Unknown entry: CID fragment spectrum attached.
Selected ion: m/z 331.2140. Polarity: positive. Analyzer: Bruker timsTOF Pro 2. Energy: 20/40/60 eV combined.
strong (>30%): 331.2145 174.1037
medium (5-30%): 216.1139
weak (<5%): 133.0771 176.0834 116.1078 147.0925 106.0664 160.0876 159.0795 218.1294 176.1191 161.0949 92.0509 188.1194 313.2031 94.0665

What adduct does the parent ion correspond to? [M+H]+. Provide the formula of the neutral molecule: C18H26N4O2. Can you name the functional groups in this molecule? amide, morpholine, pyrazole, pyrimidine. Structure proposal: CCC1CN(C(=O)CCc2c(C)nc3cc(C)nn3c2C)CCO1.
